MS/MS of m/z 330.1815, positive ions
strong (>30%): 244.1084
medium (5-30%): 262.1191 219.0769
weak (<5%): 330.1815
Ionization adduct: [M+H]+. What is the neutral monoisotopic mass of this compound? 329.1739. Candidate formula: C18H23N3O3. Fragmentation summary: 262.1191 C13H16N3O3+; 244.1084 C13H14N3O2+; 219.0769 C11H11N2O3+. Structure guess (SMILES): CCC1(C)COCCN1C(=O)c1cc(=O)n(-c2ccc(C)cc2)[nH]1. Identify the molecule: 5-(3-ethyl-3-methylmorpholine-4-carbonyl)-2-(4-methylphenyl)-2,3-dihydro-1H-pyrazol-3-one. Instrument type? Orbitrap ID-X. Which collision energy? NCE 15.
